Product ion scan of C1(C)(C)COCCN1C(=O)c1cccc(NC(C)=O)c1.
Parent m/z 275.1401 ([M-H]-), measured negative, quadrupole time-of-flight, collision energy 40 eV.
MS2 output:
134.0611 = 100 [C8H8NO-], 275.1405 = 51 [C15H19N2O3-], 233.1292 = 46 [C13H17N2O2-], 136.0410 = 44, 92.0507 = 36 [C6H6N-], 161.0721 = 32 [C9H9N2O-], 133.0535 = 21 [C8H7NO-], 178.0511 = 17, 203.0819 = 15 [C11H11N2O2-], 118.0296 = 4 [C7H4NO-], 173.0721 = 3 [C10H9N2O-], 71.0502 = 3 [C4H7O-], 145.0398 = 2 [C8H5N2O-], 147.0541 = 2
